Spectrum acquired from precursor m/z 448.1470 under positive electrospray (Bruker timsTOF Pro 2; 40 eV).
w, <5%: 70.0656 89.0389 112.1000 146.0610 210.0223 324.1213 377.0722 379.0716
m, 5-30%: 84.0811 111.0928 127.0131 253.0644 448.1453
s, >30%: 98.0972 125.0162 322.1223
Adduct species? [M+H]+
Elemental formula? C22H26ClN3O3S
Can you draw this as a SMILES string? Clc1ccc(CN(CCN2CCCC2)S(=O)(=O)c2ccc3c(c2)C(=O)NCC3)cc1
Compound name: N-[(4-chlorophenyl)methyl]-1-oxo-N-[2-(pyrrolidin-1-yl)ethyl]-1,2,3,4-tetrahydroisoquinoline-7-sulfonamide
